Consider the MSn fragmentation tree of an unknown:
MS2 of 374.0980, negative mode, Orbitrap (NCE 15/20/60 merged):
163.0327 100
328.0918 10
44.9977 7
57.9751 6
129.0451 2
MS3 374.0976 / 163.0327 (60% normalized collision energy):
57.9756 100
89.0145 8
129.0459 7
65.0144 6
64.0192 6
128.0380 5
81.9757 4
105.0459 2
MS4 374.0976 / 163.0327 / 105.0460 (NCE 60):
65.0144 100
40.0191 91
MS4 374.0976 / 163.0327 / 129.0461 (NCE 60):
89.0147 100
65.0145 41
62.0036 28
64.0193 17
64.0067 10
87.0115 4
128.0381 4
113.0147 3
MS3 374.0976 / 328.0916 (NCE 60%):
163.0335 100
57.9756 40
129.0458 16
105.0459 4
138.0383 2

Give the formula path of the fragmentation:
C18H17FN3O3S-, minus C10H10FNO3 gives C8H7N2S-, minus C2H2S gives C6H5N2-
C18H17FN3O3S-, minus C10H10FNO3 gives C8H7N2S-, minus H2S gives C8H5N2-
C18H17FN3O3S-, minus CH2O2 gives C17H15FN3OS-
What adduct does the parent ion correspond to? [M+HCOO]-. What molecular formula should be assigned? C17H16FN3OS. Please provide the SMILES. Cc1cc(C)c(C#N)c(SCCC(=O)Nc2ccc(F)cc2)n1.
